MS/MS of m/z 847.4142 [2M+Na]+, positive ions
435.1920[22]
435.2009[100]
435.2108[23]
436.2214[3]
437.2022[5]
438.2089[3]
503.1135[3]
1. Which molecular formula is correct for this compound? C22H28N4O4
2. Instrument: Bruker timsTOF Pro 2
3. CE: 40 eV
